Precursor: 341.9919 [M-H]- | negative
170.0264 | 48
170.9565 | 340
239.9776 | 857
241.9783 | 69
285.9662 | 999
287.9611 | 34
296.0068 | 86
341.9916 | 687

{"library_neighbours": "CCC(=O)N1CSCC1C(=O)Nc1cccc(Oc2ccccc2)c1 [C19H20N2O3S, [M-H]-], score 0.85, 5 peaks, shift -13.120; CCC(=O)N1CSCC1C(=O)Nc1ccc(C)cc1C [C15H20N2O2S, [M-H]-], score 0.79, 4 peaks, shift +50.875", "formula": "C12H14BrN3O2S", "fragments": "296.0068 C11H11BrN3O2-, 285.9662 C9H9BrN3OS-, 239.9776 C8H7BrN3O-, 170.9565 C5H4BrN2-", "smiles": "CCC(=O)N1CSCC1C(=O)Nc1ccc(Br)cn1", "instrument": "Bruker timsTOF Pro 2", "collision_energy": "20 eV", "ccs": "170.6"}
